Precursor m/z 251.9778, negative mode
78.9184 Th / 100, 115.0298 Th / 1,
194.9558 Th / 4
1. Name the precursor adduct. [M-H]-
2. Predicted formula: C9H8BrN3O
3. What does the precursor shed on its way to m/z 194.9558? C2H3NO
4. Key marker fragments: 78.9184 = bromide
5. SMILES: CNC(=O)c1n[nH]c2ccc(Br)cc12
6. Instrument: Orbitrap ID-X
7. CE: 60% (normalized)
